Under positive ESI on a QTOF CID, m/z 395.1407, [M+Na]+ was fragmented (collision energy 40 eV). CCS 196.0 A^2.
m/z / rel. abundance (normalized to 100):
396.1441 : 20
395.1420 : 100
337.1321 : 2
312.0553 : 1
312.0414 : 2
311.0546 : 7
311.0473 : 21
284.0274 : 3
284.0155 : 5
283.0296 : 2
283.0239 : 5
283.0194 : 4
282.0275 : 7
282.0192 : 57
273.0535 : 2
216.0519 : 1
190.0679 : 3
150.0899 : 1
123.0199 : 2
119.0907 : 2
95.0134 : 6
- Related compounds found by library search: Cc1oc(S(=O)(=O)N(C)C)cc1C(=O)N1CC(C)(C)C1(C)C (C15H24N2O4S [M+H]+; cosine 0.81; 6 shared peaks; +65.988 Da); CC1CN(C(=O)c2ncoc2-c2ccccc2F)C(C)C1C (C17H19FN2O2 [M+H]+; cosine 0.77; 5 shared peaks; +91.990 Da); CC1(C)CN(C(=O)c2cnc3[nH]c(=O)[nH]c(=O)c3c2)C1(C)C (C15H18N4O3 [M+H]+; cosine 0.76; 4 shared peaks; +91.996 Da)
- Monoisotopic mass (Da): 372.1508
- Which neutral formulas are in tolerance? C12H23ClF6N4 (-0.2 ppm), C17H25FN2O4S (-1.1 ppm), C20H24N2O3S (+1.9 ppm), C15H25ClN6OS (+4.2 ppm); 95 CHNOPSFCl formulas within 10 ppm
- Formula: C20H24N2O3S
- Compound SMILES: C1CCc2c1sc(NC(=O)c1ccco1)c2C(=O)N1CC(C)(C)C1(C)C
- What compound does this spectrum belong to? N-[3-(2,2,3,3-tetramethylazetidine-1-carbonyl)-4H,5H,6H-cyclopenta[b]thiophen-2-yl]furan-2-carboxamide
